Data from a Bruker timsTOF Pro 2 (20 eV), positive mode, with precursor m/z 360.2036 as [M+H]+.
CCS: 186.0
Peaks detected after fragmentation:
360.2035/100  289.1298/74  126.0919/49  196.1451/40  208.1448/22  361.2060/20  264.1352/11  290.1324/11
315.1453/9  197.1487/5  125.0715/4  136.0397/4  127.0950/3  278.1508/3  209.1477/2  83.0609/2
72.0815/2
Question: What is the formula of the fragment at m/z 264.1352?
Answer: C13H18N3O3+
Question: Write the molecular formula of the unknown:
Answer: C18H25N5O3
Question: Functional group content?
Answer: amide; methoxy; tertiary amine; pyridine; morpholine; imidazole
Question: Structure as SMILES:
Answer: C1(CNC(=O)c2cccnc2OC)OCCN(CC)C1c1cncn1C
Question: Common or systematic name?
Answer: N-{[(2S,3S)-4-ethyl-3-(1-methyl-1H-imidazol-5-yl)morpholin-2-yl]methyl}-2-methoxypyridine-3-carboxamide
